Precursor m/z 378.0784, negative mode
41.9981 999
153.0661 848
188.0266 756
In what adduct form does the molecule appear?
[M+Cl]-
Molecule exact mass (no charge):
343.1088
Formulas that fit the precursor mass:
C18H18ClN3O2 (+0.7 ppm), C8H16ClF2N9O2 (+1.9 ppm), C10H16F3N5O5 (-3.9 ppm); 32 CHNOPSFCl formulas within 5 ppm
Best-fit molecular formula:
C18H18ClN3O2
Which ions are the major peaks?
188.0266 C11H7ClN-, 41.9981 CNO-
Tentative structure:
O=C(CNC(=O)c1cncc(-c2ccc(Cl)cc2)c1)NCC1CC1
Instrument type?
Orbitrap ID-X
Which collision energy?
NCE 60%
